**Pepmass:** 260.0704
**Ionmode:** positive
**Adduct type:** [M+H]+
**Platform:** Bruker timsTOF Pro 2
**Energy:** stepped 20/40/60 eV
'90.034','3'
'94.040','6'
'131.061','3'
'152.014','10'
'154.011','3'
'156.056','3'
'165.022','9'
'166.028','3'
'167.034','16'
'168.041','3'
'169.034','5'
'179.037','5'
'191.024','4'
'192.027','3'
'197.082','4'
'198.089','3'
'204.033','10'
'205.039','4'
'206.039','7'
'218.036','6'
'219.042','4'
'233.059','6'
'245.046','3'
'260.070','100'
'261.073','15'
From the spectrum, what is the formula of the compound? C12H10ClN5. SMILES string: Cn1c(-c2nccnc2N)nc2cccc(Cl)c21.
